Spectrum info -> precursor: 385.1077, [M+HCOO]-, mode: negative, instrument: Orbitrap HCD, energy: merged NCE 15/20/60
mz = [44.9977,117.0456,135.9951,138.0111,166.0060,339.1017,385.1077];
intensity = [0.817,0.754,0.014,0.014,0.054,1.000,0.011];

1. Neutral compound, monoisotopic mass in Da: 340.1091
2. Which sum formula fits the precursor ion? C19H18ClN4O3-
3. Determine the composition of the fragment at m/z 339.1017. C18H16ClN4O-
4. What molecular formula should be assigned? C18H17ClN4O
5. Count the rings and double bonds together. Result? 12
6. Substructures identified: urea, benzene ring, imidazole, aryl chloride
7. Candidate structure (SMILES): O=C(NCc1ccc(Cl)cc1)N1CC(n2cnc3ccccc32)C1
